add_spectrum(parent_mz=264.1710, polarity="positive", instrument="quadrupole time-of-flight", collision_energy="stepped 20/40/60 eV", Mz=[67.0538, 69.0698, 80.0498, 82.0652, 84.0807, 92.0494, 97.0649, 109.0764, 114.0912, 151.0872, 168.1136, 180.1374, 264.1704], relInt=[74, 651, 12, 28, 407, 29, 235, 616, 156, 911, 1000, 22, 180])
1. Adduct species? [M+H]+
2. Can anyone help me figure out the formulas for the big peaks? 168.1136 C8H14N3O+; 151.0872 C8H11N2O+; 69.0698 C5H9+
3. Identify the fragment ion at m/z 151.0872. C8H11N2O+
4. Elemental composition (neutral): C14H21N3O2
5. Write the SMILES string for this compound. Cc1nc(C2(NC(=O)C3CCCC3)CCCC2)no1
